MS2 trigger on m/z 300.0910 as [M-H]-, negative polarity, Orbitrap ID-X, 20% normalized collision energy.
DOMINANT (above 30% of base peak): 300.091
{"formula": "C16H16ClN3O"}
